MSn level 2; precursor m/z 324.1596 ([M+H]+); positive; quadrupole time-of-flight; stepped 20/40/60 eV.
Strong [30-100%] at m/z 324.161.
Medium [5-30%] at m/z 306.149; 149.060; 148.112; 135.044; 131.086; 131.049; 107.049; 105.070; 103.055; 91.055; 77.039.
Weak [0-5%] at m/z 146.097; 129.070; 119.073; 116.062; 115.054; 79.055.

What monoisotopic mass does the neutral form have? 323.1521. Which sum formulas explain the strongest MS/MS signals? 306.149 C20H20NO2+; 131.049 C9H7O+; 91.055 C7H7+. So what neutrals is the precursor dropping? H2O (water) to 306.149. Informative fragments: 91.055 = benzyl/tropylium, 77.039 = phenyl. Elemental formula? C20H21NO3. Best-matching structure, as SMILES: O=C(O)c1ccc(CCC(=O)N2CCC(c3ccccc3)C2)cc1. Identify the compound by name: 4-[3-oxo-3-(3-phenylpyrrolidin-1-yl)propyl]benzoic acid.
